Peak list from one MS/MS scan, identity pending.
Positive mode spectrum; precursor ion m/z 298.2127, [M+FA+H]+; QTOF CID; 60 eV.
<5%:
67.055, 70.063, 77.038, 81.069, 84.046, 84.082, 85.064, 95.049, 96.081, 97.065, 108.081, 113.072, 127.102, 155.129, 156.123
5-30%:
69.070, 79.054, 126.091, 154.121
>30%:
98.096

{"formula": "C14H25N3O", "smiles": "Cc1nn(C)c(C)c1CNCC1(C)CCOCC1", "name": "[(4-methyloxan-4-yl)methyl][(1,3,5-trimethyl-1H-pyrazol-4-yl)methyl]amine"}
